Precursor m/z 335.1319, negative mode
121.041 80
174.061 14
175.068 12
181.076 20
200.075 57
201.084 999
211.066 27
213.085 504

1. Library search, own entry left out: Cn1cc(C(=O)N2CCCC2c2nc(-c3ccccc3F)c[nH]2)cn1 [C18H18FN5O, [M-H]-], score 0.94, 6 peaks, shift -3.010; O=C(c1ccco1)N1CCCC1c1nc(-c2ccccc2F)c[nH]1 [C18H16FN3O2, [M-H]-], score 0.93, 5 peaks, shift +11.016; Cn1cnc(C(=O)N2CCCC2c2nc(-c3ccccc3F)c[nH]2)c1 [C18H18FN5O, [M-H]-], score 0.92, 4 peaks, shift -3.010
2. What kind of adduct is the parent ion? [M-H]-
3. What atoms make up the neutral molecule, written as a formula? C19H17FN4O
4. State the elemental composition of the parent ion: C19H16FN4O-
5. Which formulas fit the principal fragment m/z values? 213.085 C13H10FN2-; 201.084 C12H10FN2-; 200.075 C12H9FN2-; 121.041 C6H5N2O-
6. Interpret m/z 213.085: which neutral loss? C6H6N2O
7. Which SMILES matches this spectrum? O=C(c1ccncc1)N1CCCC1c1nc(-c2ccccc2F)c[nH]1
8. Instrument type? Bruker timsTOF Pro 2
9. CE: 40 eV
10. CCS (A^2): 179.9
